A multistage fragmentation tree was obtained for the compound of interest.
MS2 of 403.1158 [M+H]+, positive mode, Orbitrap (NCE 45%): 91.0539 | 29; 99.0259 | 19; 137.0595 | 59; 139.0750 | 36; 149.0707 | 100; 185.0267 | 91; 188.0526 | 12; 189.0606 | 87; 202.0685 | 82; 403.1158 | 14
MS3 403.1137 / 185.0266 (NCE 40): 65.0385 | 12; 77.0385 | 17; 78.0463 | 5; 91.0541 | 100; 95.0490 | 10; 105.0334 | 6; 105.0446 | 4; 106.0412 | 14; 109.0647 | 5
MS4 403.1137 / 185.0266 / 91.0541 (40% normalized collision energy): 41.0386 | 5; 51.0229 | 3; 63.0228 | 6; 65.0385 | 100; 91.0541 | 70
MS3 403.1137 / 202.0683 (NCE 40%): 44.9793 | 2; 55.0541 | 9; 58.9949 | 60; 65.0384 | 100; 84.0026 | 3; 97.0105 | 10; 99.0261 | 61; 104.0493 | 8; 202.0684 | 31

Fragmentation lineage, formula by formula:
C20H23N2O3S2+, minus C12H14N2S gives C8H9O3S+, minus CH2O3S gives C7H7+
C20H23N2O3S2+, minus C8H11NO3S gives C12H12NS+
1. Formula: C20H22N2O3S2
2. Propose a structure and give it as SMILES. c1(C)nc(-c2ccccc2)sc1CCNS(=O)(=O)c1ccc(OC)c(C)c1
